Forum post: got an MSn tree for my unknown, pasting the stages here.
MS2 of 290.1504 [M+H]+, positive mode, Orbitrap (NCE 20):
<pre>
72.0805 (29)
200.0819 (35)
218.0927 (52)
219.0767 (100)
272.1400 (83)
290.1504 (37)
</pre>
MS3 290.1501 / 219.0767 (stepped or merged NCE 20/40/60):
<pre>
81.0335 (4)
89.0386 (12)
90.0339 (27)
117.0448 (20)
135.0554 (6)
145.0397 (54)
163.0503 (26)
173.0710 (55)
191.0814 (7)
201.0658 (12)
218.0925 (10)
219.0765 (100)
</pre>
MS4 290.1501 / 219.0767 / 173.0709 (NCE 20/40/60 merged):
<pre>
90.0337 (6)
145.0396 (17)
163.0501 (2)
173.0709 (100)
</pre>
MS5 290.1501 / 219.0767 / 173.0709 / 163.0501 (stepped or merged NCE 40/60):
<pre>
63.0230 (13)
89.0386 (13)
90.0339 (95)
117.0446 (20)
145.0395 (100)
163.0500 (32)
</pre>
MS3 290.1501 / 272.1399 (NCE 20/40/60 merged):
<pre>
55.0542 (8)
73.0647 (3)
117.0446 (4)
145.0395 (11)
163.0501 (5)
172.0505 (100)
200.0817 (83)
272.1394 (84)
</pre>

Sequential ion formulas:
C15H20N3O3+, minus H2O gives C15H18N3O2+
- Elemental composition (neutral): C15H19N3O3
- Suggested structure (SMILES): CCn1nc(C(=O)NC(C)(C)CO)c(=O)c2ccccc21
- Which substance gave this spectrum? 1-ethyl-N-(1-hydroxy-2-methylpropan-2-yl)-4-oxo-1,4-dihydrocinnoline-3-carboxamide
